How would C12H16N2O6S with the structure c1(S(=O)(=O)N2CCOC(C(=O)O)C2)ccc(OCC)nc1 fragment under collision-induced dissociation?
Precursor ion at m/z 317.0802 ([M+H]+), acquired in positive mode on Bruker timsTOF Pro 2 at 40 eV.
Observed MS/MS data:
strong (>30%): 84.045 86.061 94.029 95.037 157.991
medium (5-30%): 77.040 78.035 96.045 107.037 110.024 112.040 122.060 130.051 132.066 141.997 160.008 243.044
weak (<5%): 66.034 85.053 111.033
CCS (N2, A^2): 165.3
